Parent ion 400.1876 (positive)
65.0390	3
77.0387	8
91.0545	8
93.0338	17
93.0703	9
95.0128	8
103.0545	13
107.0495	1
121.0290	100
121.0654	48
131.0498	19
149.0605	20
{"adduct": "[M+H]+", "formula": "C21H25N3O5", "diagnostic_ions": "77.0387 = phenyl", "smiles": "CCOc1ccccc1C(=O)NCC(=O)NC1CCN(C(=O)c2ccco2)CC1", "name": "2-[(2-ethoxyphenyl)formamido]-N-[1-(furan-2-carbonyl)piperidin-4-yl]acetamide", "instrument": "Bruker timsTOF Pro 2", "collision_energy": "60 eV", "ccs": "192.6"}
